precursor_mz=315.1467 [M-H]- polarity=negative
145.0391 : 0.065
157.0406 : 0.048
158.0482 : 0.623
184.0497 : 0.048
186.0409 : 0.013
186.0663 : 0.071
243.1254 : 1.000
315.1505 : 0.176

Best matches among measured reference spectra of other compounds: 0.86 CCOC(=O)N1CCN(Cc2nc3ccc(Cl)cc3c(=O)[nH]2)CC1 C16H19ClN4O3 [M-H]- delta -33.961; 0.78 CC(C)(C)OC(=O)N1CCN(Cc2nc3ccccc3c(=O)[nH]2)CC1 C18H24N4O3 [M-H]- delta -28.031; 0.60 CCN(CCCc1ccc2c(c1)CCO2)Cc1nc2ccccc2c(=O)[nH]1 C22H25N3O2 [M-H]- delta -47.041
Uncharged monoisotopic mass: 316.1535
Formula: C16H20N4O3
Compute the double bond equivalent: 9
Groups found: tertiary amine, carbamate, benzene ring, piperazine, pyrimidine
Report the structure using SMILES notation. CCOC(=O)N1CCN(Cc2nc3ccccc3c(=O)[nH]2)CC1
MS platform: Bruker timsTOF Pro 2
Which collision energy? 40 eV
CCS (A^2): 181.9
